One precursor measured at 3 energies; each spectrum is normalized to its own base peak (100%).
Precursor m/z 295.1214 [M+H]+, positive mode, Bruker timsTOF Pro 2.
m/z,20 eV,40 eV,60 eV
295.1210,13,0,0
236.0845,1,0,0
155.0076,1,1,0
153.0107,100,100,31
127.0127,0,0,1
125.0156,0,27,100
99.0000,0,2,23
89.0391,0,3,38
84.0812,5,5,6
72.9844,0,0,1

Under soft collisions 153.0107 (C8H6ClO+) leads; under hard collisions 125.0156 (C7H6Cl+) leads.
Exercise: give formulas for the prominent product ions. 153.0107 C8H6ClO+, 125.0156 C7H6Cl+, 89.0391 C7H5+. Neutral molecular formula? C15H19ClN2O2. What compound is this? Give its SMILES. Cc1ccc(C(=O)N(C)C2CCCCNC2=O)c(Cl)c1.
